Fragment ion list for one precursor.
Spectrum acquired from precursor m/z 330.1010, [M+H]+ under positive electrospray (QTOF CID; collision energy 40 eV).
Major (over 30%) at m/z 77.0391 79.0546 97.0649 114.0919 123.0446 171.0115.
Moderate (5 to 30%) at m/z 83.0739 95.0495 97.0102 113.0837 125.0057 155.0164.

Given [M+H]+, one obtains M = 330.1010 - 1.0073 = 329.0937 Da.
Of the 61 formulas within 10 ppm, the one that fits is C14H19NO6S (+1.3 ppm, RDBE 6).
Fragment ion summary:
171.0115 C7H7O3S+, loss of C7H13NO3
125.0057 C6H5OS+, loss of C8H15NO5
123.0446 C7H7O2+, loss of C7H13NO4S
114.0919 C6H12NO+, loss of C8H8O5S
113.0837 C6H11NO+, loss of C8H9O5S
97.0649 C6H9O+, loss of C8H11NO5S
95.0495 C6H7O+, loss of C8H13NO5S
79.0546 C6H7+, loss of C8H13NO6S
77.0391 C6H5+, loss of C8H15NO6S; phenyl
Conclusion: 2-(2-methoxybenzenesulfonamido)-2-(oxan-4-yl)acetic acid, C14H19NO6S, OC(=O)C(NS(=O)(=O)c1ccccc1OC)C1CCOCC1.
